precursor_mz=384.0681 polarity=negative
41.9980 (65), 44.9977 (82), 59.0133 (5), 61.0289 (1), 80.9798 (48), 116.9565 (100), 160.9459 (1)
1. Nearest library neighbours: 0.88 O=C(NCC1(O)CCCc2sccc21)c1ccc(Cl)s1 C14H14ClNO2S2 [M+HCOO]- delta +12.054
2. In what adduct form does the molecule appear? [M+HCOO]-
3. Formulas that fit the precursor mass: C16H18ClNO3S (+0.9 ppm), C14H20ClF2NS2 (+1.5 ppm), C14H17N3O3S2 (-3.6 ppm); 44 CHNOPSFCl formulas within 5 ppm
4. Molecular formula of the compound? C16H18ClNO3S
5. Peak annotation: 116.9565 C4H2ClS-; 80.9798 C4HS-; 41.9980 CNO-
6. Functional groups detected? amide, alcohol, benzene ring, thiophene, aryl chloride
7. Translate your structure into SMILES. c1cc(C(=O)NCC(OCCO)c2ccc(C)cc2)sc1Cl
8. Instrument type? Orbitrap ID-X
9. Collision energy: NCE 60%
